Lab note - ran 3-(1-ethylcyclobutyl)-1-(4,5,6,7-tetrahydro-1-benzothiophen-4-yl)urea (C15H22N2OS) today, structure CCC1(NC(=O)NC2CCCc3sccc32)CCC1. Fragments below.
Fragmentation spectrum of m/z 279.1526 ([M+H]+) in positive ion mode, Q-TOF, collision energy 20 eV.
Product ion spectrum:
137.042;100 C8H9S+ / 143.118;38 C7H15N2O+ / 154.069;8 C8H12NS+ / 279.153;6 C15H23N2OS+ / 139.039;5
